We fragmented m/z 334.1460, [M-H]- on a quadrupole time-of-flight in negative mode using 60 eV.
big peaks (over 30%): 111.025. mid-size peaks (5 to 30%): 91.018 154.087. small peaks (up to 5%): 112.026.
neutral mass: 335.1533
formula: C18H22FNO4
smiles: O=C(O)C1CC12CCN(C(=O)CCCOc1cccc(F)c1)CC2
name: 6-[4-(3-fluorophenoxy)butanoyl]-6-azaspiro[2.5]octane-1-carboxylic acid
